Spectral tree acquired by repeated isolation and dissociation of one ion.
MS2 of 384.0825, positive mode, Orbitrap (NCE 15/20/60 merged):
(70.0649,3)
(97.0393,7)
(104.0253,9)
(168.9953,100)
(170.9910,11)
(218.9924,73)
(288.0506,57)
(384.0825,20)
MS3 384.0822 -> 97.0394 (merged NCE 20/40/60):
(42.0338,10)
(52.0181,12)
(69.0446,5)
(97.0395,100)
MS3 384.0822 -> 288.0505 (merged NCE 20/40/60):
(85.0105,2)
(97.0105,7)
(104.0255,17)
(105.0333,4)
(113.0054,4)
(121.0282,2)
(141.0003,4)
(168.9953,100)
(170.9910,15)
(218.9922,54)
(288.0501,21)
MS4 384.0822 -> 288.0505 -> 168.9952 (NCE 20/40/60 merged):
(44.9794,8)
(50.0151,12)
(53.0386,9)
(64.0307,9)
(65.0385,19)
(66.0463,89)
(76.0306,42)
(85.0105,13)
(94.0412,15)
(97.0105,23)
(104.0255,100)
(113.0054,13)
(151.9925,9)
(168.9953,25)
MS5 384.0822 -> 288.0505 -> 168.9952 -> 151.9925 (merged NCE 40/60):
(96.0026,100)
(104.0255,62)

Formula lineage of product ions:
C16H16F2N3O4S+ -(C12H11F2NO3S)-> C4H5N2O+
C16H16F2N3O4S+ -(C4H4N2O)-> C12H12F2NO3S+ -(C5H7F2N)-> C7H5O3S+ -(HO)-> C7H4O2S+
- What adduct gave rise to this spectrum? [M+H]+
- State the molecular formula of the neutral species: C16H15F2N3O4S
- SMILES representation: O=C(c1ccccc1S(=O)(=O)C(F)F)N1CCC(Oc2cccnn2)C1
